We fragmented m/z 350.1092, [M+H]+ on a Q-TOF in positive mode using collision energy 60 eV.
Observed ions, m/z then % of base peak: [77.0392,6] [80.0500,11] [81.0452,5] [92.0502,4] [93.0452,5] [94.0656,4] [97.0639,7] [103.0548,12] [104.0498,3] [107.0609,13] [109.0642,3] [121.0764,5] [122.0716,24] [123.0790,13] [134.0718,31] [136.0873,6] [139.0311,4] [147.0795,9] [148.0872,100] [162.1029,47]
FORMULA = C17H20ClN3OS
GROUPS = benzene ring, aryl chloride
SMILES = CC(c1ccc(Cl)cc1)S(=O)Cc1nnc(C2CC2)n1C1CC1
